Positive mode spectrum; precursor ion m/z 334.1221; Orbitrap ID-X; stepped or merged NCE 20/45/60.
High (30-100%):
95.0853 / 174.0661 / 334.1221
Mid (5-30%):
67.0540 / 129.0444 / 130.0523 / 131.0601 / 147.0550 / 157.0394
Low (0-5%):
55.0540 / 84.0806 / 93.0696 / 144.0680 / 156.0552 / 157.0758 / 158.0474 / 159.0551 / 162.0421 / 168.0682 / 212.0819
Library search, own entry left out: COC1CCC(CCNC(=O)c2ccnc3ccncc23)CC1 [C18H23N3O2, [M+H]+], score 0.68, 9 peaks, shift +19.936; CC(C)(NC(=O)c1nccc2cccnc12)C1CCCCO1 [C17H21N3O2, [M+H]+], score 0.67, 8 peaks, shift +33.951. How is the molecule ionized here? [M+H]+. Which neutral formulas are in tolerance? C16H19N3O3S (+0.3 ppm), C8H21ClFN7O2S (-0.5 ppm), C9H19N9OS2 (-1.7 ppm); 35 CHNOPSFCl formulas within 5 ppm. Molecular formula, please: C16H19N3O3S. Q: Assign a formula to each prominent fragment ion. 174.0661 C9H8N3O+; 157.0394 C9H5N2O+; 130.0523 C8H6N2+; 129.0444 C8H5N2+; 95.0853 C7H11+. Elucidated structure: c1cncc2c(C(=O)NC3CCS(=O)(=O)C(C)(C)C3)ccnc12.
